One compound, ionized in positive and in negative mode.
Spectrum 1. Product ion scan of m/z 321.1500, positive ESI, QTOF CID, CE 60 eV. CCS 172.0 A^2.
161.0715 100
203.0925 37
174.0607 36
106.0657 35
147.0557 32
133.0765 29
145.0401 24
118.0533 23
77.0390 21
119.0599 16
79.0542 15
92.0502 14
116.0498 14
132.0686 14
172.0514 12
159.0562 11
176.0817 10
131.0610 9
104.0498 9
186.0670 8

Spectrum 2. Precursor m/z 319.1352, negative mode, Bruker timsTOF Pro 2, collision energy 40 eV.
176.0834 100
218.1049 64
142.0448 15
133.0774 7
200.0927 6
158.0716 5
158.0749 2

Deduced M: 320.1427 from 321.1500 as [M+H]+; 320.1425 from 319.1352 as [M-H]-.
1. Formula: C14H20N6OS
2. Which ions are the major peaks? from the [M-H]- precursor, 176.0834 C9H10N3O-, 158.0716 C9H8N3-, 142.0448 C5H8N3S-, 133.0774 C8H9N2-
3. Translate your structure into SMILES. CC(C)c1nsc(NCC2CCn3ncc(C(N)=O)c3C2)n1
